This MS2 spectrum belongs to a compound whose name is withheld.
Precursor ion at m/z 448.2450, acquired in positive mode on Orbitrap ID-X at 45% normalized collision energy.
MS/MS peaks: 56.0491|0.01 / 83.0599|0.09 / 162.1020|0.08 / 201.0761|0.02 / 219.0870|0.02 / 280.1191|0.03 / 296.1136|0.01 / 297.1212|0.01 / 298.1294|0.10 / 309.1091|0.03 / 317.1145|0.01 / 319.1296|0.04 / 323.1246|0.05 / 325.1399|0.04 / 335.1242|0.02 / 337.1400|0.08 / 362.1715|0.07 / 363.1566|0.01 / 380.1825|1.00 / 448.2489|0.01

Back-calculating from [M+H]+, 448.2450 - 1.0073 yields a neutral mass of 447.2377 Da.
Accurate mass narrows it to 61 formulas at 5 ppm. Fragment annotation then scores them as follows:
C21H33ClF3N5 +0.1 ppm, 95%
C24H37N3OS2 -0.2 ppm, 98%
C14H35F2N9OS2 +0.7 ppm, 91%
C20H34FN3O7 -0.8 ppm, 98%
C24H29N7O2 -1.2 ppm, 99%
The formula C24H29N7O2 best accounts for the observed fragments, at -1.2 ppm and RDBE 14.
Assign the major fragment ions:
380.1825 C19H22N7O2+, loss of C5H8
362.1715 C19H20N7O+, loss of C5H10O
337.1400 C17H17N6O2+, loss of C7H13N
323.1246 C16H15N6O2+, loss of C8H15N
319.1296 C17H15N6O+, loss of C7H15NO
162.1020 C9H12N3+, loss of C15H18N4O2
83.0599 C4H7N2+, loss of C20H23N5O2
Rough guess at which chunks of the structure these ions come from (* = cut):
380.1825 *n1c(=O)c(C(C)=O)c(C)c2cnc(Nc3ccc(N4CCNCC4)cn3)nc21
162.1020 *c1ccc(N2CCNCC2)cn1
83.0599 *N1CCNCC1
Assign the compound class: Diazinanes / Piperazines
Confirmed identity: Palbociclib, C24H29N7O2, CC(=O)c1c(C)c2cnc(Nc3ccc(N4CCNCC4)cn3)nc2n(C2CCCC2)c1=O
